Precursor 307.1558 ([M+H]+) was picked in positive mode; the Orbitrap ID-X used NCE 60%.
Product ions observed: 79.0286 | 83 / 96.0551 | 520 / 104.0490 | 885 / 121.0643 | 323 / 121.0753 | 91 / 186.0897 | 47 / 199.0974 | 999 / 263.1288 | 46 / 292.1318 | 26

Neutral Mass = 306.1481
Precursor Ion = C18H19N4O+
Fragments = 263.1288 C16H15N4+, 199.0974 C11H11N4+, 186.0897 C10H10N4+, 121.0643 C8H9O+
Diagnostic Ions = 121.0643 = methoxybenzyl
Formula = C18H18N4O
Rdbe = 12
Smiles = c1cc(Cc2c(N)nc(-c3ccccc3)nc2N)ccc1OC
